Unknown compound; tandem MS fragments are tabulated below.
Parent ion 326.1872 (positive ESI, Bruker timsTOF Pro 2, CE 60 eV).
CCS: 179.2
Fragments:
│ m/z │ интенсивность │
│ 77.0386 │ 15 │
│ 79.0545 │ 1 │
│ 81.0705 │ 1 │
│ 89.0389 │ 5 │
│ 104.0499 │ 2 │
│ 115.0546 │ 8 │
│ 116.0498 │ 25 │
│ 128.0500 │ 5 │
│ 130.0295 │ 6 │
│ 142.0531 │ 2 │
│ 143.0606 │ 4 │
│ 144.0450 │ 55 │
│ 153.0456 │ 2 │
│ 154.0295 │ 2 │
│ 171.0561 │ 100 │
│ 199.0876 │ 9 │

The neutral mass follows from [M+H]+ as 326.1872 - 1.0073 = 325.1799 Da.
There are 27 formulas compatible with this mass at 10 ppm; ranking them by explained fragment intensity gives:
C19H23N3O2 +2.8 ppm, 100%
C12H20FN9O +7.5 ppm, 53%
C9H21F2N9O2 +4.0 ppm, 46%
C14H24ClN7 +5.4 ppm, 30%
C12H23N9S +0.6 ppm, 28%
Taking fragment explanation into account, C19H23N3O2 ranks highest (+2.8 ppm; RDBE 10).
Explaining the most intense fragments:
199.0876 C12H11N2O+, loss of C7H13NO
171.0561 C10H7N2O+, loss of C9H17NO
116.0498 C8H6N+, loss of C11H18N2O2
89.0389 C7H5+, loss of C12H19N3O2
77.0386 C6H5+, loss of C13H19N3O2; phenyl
The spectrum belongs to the C19H23N3O2 compound n1(CC)ncc(C(=O)N2CCC(O)(C3CC3)C2)c1-c1ccccc1.
